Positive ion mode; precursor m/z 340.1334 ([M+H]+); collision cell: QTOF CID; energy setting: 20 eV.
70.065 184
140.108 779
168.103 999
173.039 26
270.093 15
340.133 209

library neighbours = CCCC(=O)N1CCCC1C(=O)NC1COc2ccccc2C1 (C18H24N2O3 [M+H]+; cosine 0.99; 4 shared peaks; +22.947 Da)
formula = C15H21N3O4S
smiles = COC(=O)Cc1csc(NC(=O)C2CCCN2C(=O)C(C)C)n1
